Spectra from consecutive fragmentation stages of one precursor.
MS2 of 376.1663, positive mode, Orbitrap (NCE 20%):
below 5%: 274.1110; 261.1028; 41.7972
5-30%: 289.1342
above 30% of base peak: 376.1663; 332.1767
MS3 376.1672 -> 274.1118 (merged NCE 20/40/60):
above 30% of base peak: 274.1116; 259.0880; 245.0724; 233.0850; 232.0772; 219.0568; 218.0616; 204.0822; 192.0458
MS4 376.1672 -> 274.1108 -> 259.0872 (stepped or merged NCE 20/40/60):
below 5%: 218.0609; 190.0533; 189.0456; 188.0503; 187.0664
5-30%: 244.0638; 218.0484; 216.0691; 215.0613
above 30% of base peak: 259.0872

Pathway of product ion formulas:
C19H23FN3O4+ -(C4H8NO2)-> C15H15FN2O2+ -(CH3)-> C14H12FN2O2+
adduct	[M+H]+
formula	C19H22FN3O4
class	Quinoline carboxylic acids
smiles	COc1c(N2CCNC(C)C2)c(F)cc2c(=O)c(C(=O)O)cn(C3CC3)c12
name	Gatifloxacin
